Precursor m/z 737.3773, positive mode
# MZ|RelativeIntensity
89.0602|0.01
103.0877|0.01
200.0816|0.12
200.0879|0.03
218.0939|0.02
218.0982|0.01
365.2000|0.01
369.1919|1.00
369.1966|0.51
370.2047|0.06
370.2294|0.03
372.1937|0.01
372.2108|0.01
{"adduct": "[2M+H]+", "formula": "C20H24N4O3", "groups": "carboxylic acid, amide, pyridine, pyrrolidine, pyrazole", "smiles": "c1(-n2nc(C)cc2C)ccc(C(=O)N2C(C(=O)O)CC3CCCCC32)cn1", "name": "1-[6-(3,5-dimethyl-1H-pyrazol-1-yl)pyridine-3-carbonyl]-octahydro-1H-indole-2-carboxylic acid", "instrument": "Bruker timsTOF Pro 2", "collision_energy": "40 eV", "ccs": "277.4"}
